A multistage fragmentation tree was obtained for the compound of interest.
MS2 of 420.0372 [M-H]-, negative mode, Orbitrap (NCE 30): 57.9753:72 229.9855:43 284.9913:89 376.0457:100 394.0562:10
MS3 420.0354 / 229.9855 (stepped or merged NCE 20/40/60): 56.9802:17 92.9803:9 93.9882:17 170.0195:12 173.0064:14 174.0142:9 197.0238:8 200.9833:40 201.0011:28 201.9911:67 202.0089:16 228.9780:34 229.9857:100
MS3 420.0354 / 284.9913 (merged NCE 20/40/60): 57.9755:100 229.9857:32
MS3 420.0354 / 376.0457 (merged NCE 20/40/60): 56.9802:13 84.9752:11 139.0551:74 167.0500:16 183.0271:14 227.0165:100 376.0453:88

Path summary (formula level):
C22H14NO4S2-, minus C8H7O2 gives C14H7NO2S2-
C22H14NO4S2-, minus CO2 gives C21H14NO2S2-
Q: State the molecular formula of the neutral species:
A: C22H15NO4S2
Q: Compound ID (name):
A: Leukadherin-1
Q: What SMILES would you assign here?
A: C1(=S)SC(=Cc2ccc(-c3ccc(C(=O)O)cc3)o2)C(=O)N1Cc1ccccc1
